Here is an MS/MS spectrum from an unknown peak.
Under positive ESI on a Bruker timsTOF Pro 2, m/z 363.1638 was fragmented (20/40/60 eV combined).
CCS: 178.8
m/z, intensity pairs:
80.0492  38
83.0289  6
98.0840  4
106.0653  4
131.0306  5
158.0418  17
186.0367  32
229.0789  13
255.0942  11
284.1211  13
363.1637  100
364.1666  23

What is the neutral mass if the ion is [M+H]+? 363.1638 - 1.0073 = 362.1565 Da.
Against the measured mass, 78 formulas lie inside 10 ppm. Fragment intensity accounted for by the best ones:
C15H21F3N4O3 -0.1 ppm, 86%
C11H20F2N10S +1.1 ppm, 86%
C13H26N6O2S2 +1.8 ppm, 86%
C10H19FN10O4 -2.6 ppm, 86%
C18H20F2N4O2 +3.0 ppm, 86%
Fragment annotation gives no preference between C18H20F2N4O2 and C15H21F3N4O3; C18H20F2N4O2 is the formula (+3.0 ppm, RDBE 10).
Reading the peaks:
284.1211 C13H16F2N3O2+, loss of C5H5N
255.0942 C12H13F2N2O2+, loss of C6H8N2
229.0789 C10H11F2N2O2+, loss of C8H10N2
186.0367 C8H6F2NO2+, loss of C10H15N3
158.0418 C7H6F2NO+, loss of C11H15N3O
98.0840 C5H10N2+, loss of C13H11F2N2O2
80.0492 C5H6N+, loss of C13H15F2N3O2
The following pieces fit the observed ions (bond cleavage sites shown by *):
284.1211 *CN1CCN(C(=O)c2ccnc(OCC(F)F)c2)CC1
255.0942 *CCN(CC*)C(=O)c1ccnc(OCC(F)F)c1
186.0367 *C(=O)c1ccnc(OCC(F)F)c1
158.0418 *c1ccnc(OCC(F)F)c1
Structure: O=C(c1ccnc(OCC(F)F)c1)N1CCN(Cc2ccncc2)CC1 (C18H20F2N4O2).
